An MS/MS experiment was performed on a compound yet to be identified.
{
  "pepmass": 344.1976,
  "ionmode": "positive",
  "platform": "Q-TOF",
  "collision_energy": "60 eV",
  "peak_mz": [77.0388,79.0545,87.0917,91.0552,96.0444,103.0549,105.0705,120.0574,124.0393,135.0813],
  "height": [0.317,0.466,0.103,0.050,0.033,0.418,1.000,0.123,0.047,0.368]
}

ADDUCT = [M+H]+
FORMULA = C19H25N3O3
SMILES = COc1ccccc1C(C)N1CCN(C(=O)Cc2cc(C)on2)CC1
NAME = 1-{4-[1-(2-methoxyphenyl)ethyl]piperazin-1-yl}-2-(5-methyl-1,2-oxazol-3-yl)ethan-1-one
